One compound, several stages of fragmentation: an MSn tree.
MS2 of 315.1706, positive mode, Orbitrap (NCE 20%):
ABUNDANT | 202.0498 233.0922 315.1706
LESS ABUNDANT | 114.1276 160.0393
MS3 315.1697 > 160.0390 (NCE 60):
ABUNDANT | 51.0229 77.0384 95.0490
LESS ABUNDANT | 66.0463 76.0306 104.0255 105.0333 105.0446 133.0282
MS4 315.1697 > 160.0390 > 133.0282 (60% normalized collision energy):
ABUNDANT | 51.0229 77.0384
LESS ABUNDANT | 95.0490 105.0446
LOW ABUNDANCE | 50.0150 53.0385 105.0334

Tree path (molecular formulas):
C18H23N2O3+ -(C9H17NO)-> C9H6NO2+ -(CHN)-> C8H5O2+
adduct	[M+H]+
formula	C18H22N2O3
smiles	CN(C(=O)CCN1C(=O)c2ccccc2C1=O)C1CCCCC1
